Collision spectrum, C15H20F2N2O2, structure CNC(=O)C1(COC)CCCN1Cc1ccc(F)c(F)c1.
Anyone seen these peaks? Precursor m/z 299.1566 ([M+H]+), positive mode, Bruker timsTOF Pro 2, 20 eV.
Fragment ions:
Ion m/z  height  annotation
127.0359  0.08  C7H5F2+
210.1098  0.03  C12H14F2N+
236.0892  0.02  C13H12F2NO+
240.1202  1.00  C13H16F2NO+
267.1309  0.11  C14H17F2N2O+
299.1572  0.24  C15H21F2N2O2+
